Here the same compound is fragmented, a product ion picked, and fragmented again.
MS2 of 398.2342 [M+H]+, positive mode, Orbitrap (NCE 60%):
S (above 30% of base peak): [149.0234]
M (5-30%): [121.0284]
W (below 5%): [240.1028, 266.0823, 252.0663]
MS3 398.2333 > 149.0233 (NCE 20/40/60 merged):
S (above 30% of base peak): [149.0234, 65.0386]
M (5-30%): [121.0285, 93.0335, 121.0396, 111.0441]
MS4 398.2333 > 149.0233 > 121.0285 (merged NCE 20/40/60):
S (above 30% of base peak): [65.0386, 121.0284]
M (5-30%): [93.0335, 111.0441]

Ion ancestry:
C24H32NO4+ -(C16H27NO)-> C8H5O3+ -(CO)-> C7H5O2+
Proposed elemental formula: C24H31NO4. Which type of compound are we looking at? Benzene and substituted derivatives / Benzophenones. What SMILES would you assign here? CCCCCCOC(=O)c1ccccc1C(=O)c1ccc(N(CC)CC)cc1O. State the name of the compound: Diethylamino hydroxybenzoyl hexyl benzoate.
